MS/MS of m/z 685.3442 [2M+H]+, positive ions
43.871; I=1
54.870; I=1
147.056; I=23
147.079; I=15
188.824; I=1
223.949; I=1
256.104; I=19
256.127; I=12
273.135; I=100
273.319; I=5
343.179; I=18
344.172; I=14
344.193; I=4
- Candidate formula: C18H22N4O3
- MS2 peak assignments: 273.135 C14H17N4O2+; 147.056 C8H7N2O+
- Molecular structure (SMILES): CC(C)C(=O)N1CCC(NC(=O)c2cc(-c3ccncc3)on2)CC1
- MS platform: Bruker timsTOF Pro 2
- Collision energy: 60 eV
- Collision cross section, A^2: 273.6
